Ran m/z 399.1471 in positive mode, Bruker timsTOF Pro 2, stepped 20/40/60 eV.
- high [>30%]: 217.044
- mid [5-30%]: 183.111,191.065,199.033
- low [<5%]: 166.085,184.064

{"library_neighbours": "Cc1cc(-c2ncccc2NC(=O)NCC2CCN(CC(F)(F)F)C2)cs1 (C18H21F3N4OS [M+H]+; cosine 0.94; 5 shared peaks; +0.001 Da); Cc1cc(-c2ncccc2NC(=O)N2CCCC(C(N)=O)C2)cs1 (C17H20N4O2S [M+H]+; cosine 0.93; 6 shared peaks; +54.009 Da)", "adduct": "[M+H]+", "candidate_formulas": "C18H21F3N4OS (+2.5 ppm), C20H22N4O3S (-3.6 ppm), C12H23FN6O6S (+3.6 ppm), C20H28ClO4P (-3.9 ppm), C13H27F4N2O3PS (-4.5 ppm); 156 CHNOPSFCl formulas within 10 ppm", "formula": "C18H21F3N4OS", "fragments": "217.044 C11H9N2OS+; 183.111 C7H14F3N2+; 166.085 C7H11F3N+", "rdbe": "9", "smiles": "C1C(CNC(=O)Nc2cccnc2-c2ccc(C)s2)CCN1CC(F)(F)F"}
